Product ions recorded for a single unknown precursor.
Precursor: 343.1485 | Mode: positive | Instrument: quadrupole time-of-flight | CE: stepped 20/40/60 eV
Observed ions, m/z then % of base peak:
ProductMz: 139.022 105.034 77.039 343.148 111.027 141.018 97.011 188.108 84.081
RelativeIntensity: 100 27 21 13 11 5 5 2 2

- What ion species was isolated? [M+H]+
- Provide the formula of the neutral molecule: C19H22N2O2S
- Translate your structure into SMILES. CCc1ccsc1C(=O)NC1CCN(C(=O)c2ccccc2)CC1
